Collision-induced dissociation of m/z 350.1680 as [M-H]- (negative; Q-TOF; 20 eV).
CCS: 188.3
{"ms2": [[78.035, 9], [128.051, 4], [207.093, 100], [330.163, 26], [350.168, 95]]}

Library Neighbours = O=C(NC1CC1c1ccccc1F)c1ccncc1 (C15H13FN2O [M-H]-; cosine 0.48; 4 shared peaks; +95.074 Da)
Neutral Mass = 351.1747
Formula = C21H22FN3O
Name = N-[2-(1-fluorocyclobutyl)ethyl]-1-[(pyridin-4-yl)methyl]-1H-indole-2-carboxamide
Smiles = O=C(NCCC1(F)CCC1)c1cc2ccccc2n1Cc1ccncc1
